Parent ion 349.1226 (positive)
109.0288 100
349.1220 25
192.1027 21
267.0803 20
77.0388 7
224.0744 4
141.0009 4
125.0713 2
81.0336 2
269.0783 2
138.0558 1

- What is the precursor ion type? [M+H]+
- Enter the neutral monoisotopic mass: 348.1144
- Formulas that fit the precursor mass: C17H20N2O4S (+2.7 ppm), C9H25ClN6O2S2 (-4.5 ppm), C10H14F6N6O (+5.7 ppm), C10H21FN2O10 (-7.8 ppm); 95 CHNOPSFCl formulas within 10 ppm
- Suggest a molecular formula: C17H20N2O4S
- Assign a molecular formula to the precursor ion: C17H21N2O4S+
- Give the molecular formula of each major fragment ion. 267.0803 C12H15N2O3S+; 224.0744 C11H14NO2S+; 192.1027 C11H14NO2+; 141.0009 C6H5O2S+; 109.0288 C6H5O2+; 77.0388 C6H5+
- Key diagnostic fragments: 77.0388 = phenyl
- 2D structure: c1cc(C)c(C(=O)N2CCCC(NS(=O)(=O)c3ccccc3)C2)o1
- Instrument: Bruker timsTOF Pro 2
- Energy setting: stepped 20/40/60 eV
- CCS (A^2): 176.5
